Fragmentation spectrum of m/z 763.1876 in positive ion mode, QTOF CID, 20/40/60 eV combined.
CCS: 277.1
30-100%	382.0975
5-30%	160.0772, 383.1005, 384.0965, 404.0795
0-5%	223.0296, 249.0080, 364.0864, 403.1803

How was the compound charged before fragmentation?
[2M+H]+
Monoisotopic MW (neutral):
381.0896
Which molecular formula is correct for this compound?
C18H15N5O3S
Top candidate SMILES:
CC1Cc2ccccc2N1C(=O)c1nc2n(n1)-c1ccccc1S(=O)(=O)N2
